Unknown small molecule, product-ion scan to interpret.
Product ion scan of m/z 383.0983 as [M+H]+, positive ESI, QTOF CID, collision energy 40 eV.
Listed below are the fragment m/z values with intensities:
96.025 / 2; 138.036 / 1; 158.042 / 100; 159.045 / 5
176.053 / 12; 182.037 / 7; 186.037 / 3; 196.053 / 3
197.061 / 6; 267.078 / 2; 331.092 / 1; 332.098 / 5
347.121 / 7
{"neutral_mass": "382.0896", "precursor_ion": "C18H18ClF2N2O3+", "fragments": "347.121 C18H17F2N2O3+; 332.098 C17H14F2N2O3+; 158.042 C7H6F2NO+", "neutral_losses": "ClH (hydrogen chloride) to 347.121", "formula": "C18H17ClF2N2O3", "rdbe": "10", "groups": "amide, methoxy, benzene ring, pyridine, aryl chloride", "smiles": "FC(F)COc1ccnc(C(=O)N2CCCc3c(Cl)ccc(OC)c32)c1"}
